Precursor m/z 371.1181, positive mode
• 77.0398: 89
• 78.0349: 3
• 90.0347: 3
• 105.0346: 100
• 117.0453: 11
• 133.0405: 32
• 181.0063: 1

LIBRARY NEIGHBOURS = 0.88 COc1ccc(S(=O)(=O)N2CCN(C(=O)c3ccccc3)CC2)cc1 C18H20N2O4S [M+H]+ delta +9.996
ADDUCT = [M+H]+
FORMULA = C18H18N4O3S
FRAGMENTS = 117.0453 C7H5N2+, 105.0346 C7H5O+, 78.0349 C5H4N+, 77.0398 C6H5+
RDBE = 12
SMILES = O=C(c1ccccc1)N1CCN(S(=O)(=O)c2c[nH]c3ncccc23)CC1
INSTRUMENT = Bruker timsTOF Pro 2
COLLISION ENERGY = 60 eV
CCS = 186.8
